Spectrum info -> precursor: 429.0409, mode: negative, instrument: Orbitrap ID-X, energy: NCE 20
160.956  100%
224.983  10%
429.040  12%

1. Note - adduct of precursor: [M-H]-
2. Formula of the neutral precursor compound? C21H16Cl2N2O4
3. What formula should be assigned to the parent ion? C21H15Cl2N2O4-
4. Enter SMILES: O=C(COc1ccc(Cl)cc1Cl)Nc1ccc2c(c1)N(C(=O)c1ccco1)CC2
